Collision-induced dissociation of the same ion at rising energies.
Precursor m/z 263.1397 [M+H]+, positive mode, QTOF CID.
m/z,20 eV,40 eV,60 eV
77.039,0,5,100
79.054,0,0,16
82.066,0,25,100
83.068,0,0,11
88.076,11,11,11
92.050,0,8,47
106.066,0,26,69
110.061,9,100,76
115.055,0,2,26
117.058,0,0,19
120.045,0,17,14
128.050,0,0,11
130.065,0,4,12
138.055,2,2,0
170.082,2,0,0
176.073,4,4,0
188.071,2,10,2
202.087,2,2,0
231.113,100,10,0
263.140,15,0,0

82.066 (C5H8N+) becomes the base peak at high energy, while 231.113 (C13H15N2O2+) holds that role at low energy.
- From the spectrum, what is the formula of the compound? C14H18N2O3
- Best-matching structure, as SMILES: COCCN1CC(C(=O)Nc2ccccc2)CC1=O
